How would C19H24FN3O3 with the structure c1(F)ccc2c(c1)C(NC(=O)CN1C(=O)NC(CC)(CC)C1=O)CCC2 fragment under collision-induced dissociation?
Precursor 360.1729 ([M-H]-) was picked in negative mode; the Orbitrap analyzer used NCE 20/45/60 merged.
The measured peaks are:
360.172 999
316.110 246
41.998 208
125.035 143
331.133 109
247.088 88
221.109 76
155.082 73
